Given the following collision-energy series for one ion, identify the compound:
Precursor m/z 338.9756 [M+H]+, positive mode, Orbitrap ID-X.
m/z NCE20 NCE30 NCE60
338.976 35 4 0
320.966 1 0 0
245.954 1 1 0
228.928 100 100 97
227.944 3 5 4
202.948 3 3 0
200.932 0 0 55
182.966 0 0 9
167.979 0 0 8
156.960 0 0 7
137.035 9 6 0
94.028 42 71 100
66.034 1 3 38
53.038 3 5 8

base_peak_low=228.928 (C9H3Cl2OS+); base_peak_high=94.028 (C5H4NO+)
fragments: 228.928 C9H3Cl2OS+; 200.932 C8H3Cl2S+; 94.028 C5H4NO+; 66.034 C4H4N+
formula: C14H8Cl2N2O2S
smiles: O=C(NN=Cc1ccoc1)c1sc2cccc(Cl)c2c1Cl
